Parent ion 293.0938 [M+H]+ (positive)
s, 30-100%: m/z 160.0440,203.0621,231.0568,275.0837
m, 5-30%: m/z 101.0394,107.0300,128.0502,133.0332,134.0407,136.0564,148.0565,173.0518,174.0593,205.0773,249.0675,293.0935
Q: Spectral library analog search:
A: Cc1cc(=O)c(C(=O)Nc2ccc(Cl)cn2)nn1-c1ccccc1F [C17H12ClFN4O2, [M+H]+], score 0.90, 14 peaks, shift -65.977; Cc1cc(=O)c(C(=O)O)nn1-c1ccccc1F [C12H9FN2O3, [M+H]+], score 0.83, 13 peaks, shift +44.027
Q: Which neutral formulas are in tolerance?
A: C11H14F2N2O5 (-1.9 ppm), C14H13FN2O4 (+2.0 ppm), C10H20F3O2PS (-2.9 ppm), C12H18F2N2S2 (-4.9 ppm), C12H10F2N6O (-6.5 ppm); 47 CHNOPSFCl formulas within 10 ppm
Q: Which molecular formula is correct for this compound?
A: C14H13FN2O4
Q: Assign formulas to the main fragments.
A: 275.0837 C14H12FN2O3+; 249.0675 C12H10FN2O3+; 231.0568 C12H8FN2O2+; 203.0621 C11H8FN2O+; 160.0440 C9H5FN2+
Q: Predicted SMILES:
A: Cc1cc(=O)c(C(=O)OCCO)nn1-c1ccccc1F
Q: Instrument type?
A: Bruker timsTOF Pro 2
Q: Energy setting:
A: stepped 20/40/60 eV
Q: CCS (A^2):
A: 160.8
